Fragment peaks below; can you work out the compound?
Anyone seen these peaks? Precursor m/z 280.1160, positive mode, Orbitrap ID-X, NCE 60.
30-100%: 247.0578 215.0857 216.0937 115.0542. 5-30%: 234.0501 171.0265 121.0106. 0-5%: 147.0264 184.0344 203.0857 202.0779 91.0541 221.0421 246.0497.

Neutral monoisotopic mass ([M+H]+): 280.1160 - 1.0073 = 279.1087 Da
Accurate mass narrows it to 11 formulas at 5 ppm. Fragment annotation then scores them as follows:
C18H17NS +2.0 ppm, 100%
C10H18F5NS +2.6 ppm, 78%
C10H13N7O3 +2.6 ppm, 24%
C8H15F2N7S +3.4 ppm, 100%
C10H21N3O2S2 +4.3 ppm, 33%
Tie-break: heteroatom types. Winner C18H17NS (+2.0 ppm, RDBE 11); runner-up C8H15F2N7S needs more element kinds.
Fragment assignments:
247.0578 C17H11S+, loss of CH7N
234.0501 C16H10S+, loss of C2H8N
121.0106 C7H5S+, loss of C11H13N
Structural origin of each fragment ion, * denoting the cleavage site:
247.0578 *Cc1ccccc1Sc1cccc2ccccc12
234.0501 *c1ccccc1Sc1cccc2ccccc12
121.0106 *Cc1ccccc1S*
Verdict: IFN alpha-IFNAR-IN-1, formula C18H17NS, SMILES CNCc1ccccc1Sc1cccc2ccccc12.
